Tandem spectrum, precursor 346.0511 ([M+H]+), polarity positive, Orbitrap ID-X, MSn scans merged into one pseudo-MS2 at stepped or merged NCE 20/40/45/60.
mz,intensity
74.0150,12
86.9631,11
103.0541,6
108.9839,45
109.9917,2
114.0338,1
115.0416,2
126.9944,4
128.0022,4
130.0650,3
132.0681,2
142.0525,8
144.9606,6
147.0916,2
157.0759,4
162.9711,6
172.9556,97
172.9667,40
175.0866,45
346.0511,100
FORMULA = C17H13Cl2N3O
SMILES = Cc1cc(C)c2ccc(NC(=O)c3ccc(Cl)cc3Cl)nc2n1
